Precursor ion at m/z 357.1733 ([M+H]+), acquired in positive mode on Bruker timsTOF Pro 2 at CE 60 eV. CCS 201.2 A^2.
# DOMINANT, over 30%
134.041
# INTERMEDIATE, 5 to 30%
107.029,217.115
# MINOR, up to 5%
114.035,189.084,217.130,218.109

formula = C19H21FN4O2
name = 4-fluoro-3-[(2-{5-[(2R)-oxolan-2-yl]-1,3,4-oxadiazol-2-yl}piperidin-1-yl)methyl]benzonitrile
smiles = N#Cc1ccc(F)c(CN2CCCCC2c2nnc(C3CCCO3)o2)c1
